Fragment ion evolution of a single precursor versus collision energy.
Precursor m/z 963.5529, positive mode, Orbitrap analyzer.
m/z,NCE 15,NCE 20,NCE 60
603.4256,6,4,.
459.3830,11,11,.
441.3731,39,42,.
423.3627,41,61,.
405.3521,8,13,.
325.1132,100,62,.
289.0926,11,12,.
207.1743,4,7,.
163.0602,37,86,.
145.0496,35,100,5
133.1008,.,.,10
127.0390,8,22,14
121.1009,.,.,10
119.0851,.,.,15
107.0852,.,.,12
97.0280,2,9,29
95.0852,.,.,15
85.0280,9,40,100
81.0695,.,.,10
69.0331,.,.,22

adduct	[M+H]+
formula	C48H82O19
class	Lipids and lipid-like molecules > Steroids and steroid derivatives
smiles	CC(CCC(OC1OC(COC2OC(CO)C(O)C(O)C2O)C(O)C(O)C1OC1OC(CO)C(O)C(O)C1O)C(C)(C)O)C1CCC2(C)C3CC=C4C(CCC(O)C4(C)C)C3(C)C(O)CC12C
name	Mogroside III A1
